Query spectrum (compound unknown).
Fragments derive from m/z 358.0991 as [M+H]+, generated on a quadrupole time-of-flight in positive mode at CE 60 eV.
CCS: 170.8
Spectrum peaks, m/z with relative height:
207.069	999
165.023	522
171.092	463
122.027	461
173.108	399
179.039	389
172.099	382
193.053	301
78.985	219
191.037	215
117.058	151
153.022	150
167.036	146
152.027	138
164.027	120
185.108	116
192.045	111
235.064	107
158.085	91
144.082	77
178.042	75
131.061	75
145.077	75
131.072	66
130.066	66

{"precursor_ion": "C15H21ClN3O3S+", "fragments": "207.069 C11H12ClN2+, 173.108 C11H13N2+, 171.092 C11H11N2+, 165.023 C8H6ClN2+, 122.027 C3H8NO2S+", "formula": "C15H20ClN3O3S", "smiles": "CN(CC(=O)N1CCN(C2CC2)c2cc(Cl)ccc21)S(C)(=O)=O"}
